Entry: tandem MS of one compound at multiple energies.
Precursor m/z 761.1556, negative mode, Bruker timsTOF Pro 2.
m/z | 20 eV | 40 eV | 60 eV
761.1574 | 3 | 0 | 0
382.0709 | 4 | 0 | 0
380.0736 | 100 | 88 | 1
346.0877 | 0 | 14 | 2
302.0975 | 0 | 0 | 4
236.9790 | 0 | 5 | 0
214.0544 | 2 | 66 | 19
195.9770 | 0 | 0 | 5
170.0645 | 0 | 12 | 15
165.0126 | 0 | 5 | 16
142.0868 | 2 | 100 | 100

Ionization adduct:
[2M-H]-
Fragment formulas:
214.0544 C9H12NO3S-, 170.0645 C8H12NOS-, 165.0126 C7H5N2OS-, 142.0868 C7H12NO2-
Elemental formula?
C16H19N3O4S2
Candidate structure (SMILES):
O=C(CSCc1cc(=O)n2ccsc2n1)N1CC(C(=O)O)CCC1C
